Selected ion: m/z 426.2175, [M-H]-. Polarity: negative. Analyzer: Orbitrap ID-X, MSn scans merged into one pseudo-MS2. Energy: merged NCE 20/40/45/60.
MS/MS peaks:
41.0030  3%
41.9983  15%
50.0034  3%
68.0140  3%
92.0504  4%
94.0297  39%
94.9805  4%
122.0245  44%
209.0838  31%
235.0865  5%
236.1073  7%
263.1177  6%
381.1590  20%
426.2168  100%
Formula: C27H29N3O2
Name: Mozavaptan
Smiles: Cc1ccccc1C(=O)Nc1ccc(C(=O)N2CCCC(N(C)C)c3ccccc32)cc1
